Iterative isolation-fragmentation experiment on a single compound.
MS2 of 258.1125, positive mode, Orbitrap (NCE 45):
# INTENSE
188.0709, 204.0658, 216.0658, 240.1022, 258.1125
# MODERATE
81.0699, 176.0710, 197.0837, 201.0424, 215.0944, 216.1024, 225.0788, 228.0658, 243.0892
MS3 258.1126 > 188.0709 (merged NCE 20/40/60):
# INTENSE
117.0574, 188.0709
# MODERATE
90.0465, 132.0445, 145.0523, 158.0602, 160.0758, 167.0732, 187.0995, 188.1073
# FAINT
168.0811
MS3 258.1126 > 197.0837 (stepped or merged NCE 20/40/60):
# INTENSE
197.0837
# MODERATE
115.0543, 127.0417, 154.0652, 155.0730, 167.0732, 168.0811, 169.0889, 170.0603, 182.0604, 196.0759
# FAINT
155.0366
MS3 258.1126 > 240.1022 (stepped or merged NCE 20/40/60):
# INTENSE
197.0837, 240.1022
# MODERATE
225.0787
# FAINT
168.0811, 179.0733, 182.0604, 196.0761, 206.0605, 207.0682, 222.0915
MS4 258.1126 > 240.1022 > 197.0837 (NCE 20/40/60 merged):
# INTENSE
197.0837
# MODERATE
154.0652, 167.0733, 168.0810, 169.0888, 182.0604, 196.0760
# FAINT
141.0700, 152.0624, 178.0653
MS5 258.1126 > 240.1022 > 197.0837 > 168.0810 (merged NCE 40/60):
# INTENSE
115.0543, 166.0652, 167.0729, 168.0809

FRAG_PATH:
C15H16NO3+ -(C4H6O)-> C11H10NO2+
C15H16NO3+ -(C2H5O2)-> C13H11NO+
C15H16NO3+ -(H2O)-> C15H14NO2+ -(C2H3O)-> C13H11NO+ -(CHO)-> C12H10N+
Adduct: [M+H]+
Formula: C15H15NO3
Smiles: COc1ccc2[nH]c(=O)c3c(c2c1)OC(C)(C)C=C3
Name: Haplamine
Reported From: Haplophyllum acutifolium, Haplophyllum villosum, Haplophyllum bucharicum
